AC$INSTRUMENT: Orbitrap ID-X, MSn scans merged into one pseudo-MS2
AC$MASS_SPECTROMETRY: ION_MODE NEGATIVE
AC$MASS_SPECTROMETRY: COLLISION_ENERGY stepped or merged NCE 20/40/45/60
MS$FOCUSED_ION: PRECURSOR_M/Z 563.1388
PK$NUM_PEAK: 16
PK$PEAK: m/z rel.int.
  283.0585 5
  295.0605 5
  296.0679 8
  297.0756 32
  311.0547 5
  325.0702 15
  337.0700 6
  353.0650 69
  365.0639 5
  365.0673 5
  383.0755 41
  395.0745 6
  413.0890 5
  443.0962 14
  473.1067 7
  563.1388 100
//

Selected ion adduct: [M-H]-. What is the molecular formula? C26H28O14. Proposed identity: isoschaftoside. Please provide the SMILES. c1(-c2ccc(O)cc2)cc(=O)c2c(O)c(C3OCC(O)C(O)C3O)c(O)c(C3OC(CO)C(O)C(O)C3O)c2o1. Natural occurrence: Passiflora incarnata, Vicia faba, Vitex polygama and others.
